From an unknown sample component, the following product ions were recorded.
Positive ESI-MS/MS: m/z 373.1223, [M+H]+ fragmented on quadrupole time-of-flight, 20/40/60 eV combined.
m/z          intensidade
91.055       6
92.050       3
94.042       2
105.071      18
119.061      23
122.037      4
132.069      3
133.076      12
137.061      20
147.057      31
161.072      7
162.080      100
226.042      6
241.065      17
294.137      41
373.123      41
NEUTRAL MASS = 372.1144
PRECURSOR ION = C19H21N2O4S+
FRAGMENTS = 294.137 C18H18N2O2+; 162.080 C9H10N2O+; 161.072 C9H9N2O+; 105.071 C8H9+; 91.055 C7H7+
DIAGNOSTIC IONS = 91.055 = benzyl/tropylium
FORMULA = C19H20N2O4S
RDBE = 11
GROUPS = methoxy; benzene ring
SMILES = COc1cc(Cc2noc(CCc3ccccc3)n2)ccc1S(C)(=O)=O
